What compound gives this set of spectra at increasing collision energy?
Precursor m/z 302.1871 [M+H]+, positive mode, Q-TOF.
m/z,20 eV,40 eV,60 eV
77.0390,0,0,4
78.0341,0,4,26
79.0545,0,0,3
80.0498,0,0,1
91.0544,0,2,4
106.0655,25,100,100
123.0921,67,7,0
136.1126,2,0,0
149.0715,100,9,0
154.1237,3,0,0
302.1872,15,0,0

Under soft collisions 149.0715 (C8H9N2O+) leads; under hard collisions 106.0655 (C7H8N+) leads.
{"fragments": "149.0715 C8H9N2O+; 123.0921 C7H11N2+; 106.0655 C7H8N+; 78.0341 C5H4N+", "formula": "C17H23N3O2", "smiles": "CC(NC(=O)NCC12CC1COC21CCC1)c1ccccn1", "name": "3-{[(1RS,5SR)-3-oxaspiro[bicyclo[3.1.0]hexane-2,1'-cyclobutan]-1-yl]methyl}-1-[(1S)-1-(pyridin-2-yl)ethyl]urea"}
